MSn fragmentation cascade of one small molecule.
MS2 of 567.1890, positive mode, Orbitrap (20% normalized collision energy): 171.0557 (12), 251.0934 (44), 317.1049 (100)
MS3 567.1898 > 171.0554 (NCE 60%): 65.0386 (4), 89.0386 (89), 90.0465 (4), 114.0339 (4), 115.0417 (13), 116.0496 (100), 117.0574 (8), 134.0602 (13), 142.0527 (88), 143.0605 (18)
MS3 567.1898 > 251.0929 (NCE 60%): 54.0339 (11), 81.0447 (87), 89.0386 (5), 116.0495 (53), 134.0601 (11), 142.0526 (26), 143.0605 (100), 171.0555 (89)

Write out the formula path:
C27H26F3N8OS+ -(C17H19F3N6S)-> C10H7N2O+
C27H26F3N8OS+ -(C13H15F3N4S)-> C14H11N4O+
Adduct: [M+H]+
Formula: C27H25F3N8OS
Smiles: N#Cc1cc2cc(CN3CCC(Nc4ncnc5sc(CC(F)(F)F)cc45)CC3)c(O)cc2n1Cc1cn[nH]c1
